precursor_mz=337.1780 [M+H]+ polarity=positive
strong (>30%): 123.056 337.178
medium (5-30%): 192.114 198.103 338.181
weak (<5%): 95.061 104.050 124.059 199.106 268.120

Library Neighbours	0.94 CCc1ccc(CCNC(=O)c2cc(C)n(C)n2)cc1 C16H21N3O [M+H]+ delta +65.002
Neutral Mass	336.1699
Formula	C18H20N6O
Smiles	Cc1cc(C(=O)N2CCCC2c2nc(-c3ccccc3)n[nH]2)nn1C
Instrument	Bruker timsTOF Pro 2
Collision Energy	stepped 20/40/60 eV
Ccs	185.1
